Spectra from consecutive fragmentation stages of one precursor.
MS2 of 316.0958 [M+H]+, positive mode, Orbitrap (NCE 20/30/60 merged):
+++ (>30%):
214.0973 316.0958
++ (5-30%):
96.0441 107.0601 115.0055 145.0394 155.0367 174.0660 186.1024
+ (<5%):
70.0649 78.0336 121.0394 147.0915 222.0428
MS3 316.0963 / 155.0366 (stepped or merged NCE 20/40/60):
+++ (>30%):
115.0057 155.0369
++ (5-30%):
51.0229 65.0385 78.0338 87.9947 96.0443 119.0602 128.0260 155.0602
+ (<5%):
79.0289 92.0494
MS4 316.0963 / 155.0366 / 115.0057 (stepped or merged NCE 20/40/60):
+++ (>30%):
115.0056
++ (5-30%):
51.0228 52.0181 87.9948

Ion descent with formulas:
C15H15ClN5O+, minus C8H7N3O gives C7H8ClN2+, minus C3H4 gives C4H4ClN2+
{"formula": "C15H14ClN5O", "smiles": "O=c1cc(N2CC(Cn3cc(Cl)cn3)C2)nc2ccccn12"}
